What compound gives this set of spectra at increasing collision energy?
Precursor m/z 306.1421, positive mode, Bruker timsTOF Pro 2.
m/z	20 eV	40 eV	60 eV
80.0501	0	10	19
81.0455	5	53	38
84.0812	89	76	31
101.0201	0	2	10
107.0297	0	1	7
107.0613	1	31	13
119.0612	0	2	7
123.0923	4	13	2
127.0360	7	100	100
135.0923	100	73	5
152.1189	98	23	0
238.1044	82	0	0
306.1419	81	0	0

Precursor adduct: [M+H]+. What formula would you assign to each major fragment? 238.1044 C13H14F2NO+; 127.0360 C7H5F2+; 84.0812 C5H10N+. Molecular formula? C16H17F2N3O. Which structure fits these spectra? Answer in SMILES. O=C(Cc1ccc(F)c(F)c1)N1CCCCC1c1cn[nH]c1.
